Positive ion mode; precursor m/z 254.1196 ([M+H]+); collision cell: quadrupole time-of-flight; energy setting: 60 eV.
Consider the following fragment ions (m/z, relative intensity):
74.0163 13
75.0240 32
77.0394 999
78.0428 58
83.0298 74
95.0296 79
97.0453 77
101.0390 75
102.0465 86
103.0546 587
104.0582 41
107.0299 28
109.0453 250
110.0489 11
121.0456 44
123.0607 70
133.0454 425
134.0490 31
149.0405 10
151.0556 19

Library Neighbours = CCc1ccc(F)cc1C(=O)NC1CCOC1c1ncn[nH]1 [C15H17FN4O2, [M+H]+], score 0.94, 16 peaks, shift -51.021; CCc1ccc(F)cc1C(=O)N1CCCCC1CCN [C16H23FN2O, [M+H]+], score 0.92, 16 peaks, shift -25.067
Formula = C13H16FNO3
Fragments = 133.0454 C9H6F+, 123.0607 C8H8F+, 109.0453 C7H6F+, 103.0546 C8H7+, 102.0465 C8H6+, 101.0390 C8H5+, 97.0453 C6H6F+, 95.0296 C6H4F+
Diagnostic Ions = 109.0453 = fluorobenzyl
Smiles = CCc1ccc(F)cc1C(=O)NC(C)CC(=O)O
Name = 3-[(2-ethyl-5-fluorophenyl)formamido]butanoic acid
